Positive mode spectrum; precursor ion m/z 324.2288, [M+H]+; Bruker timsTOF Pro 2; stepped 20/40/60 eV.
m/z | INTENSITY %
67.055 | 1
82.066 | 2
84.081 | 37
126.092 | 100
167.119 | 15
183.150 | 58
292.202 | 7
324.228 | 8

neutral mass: 323.2209
formula: C17H29N3O3
neutral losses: CH4O (methanol) to 292.202
groups: amide; methoxy; urea; pyrrolidine
smiles: COC1(CNC(=O)N2CCCC2CN(C(C)=O)C2CC2)CCC1
